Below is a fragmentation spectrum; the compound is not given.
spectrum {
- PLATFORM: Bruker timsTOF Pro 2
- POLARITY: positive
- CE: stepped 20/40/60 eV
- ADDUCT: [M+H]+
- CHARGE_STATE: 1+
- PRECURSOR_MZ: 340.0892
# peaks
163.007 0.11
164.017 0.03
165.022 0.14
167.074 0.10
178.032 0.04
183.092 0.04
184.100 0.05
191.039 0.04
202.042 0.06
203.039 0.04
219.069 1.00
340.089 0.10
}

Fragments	219.069 C12H12ClN2+, 165.022 C8H6ClN2+, 163.007 C8H4ClN2+
Formula	C15H18ClN3O2S
Groups	aniline nitrogen; nitrile; sulfonamide; benzene ring; piperidine; aryl chloride
Smiles	c1ccc(Cl)c(N2CCC(N3CCCS3(=O)=O)CC2)c1C#N
Name	3-chloro-2-[4-(1,1-dioxo-1lambda6,2-thiazolidin-2-yl)piperidin-1-yl]benzonitrile
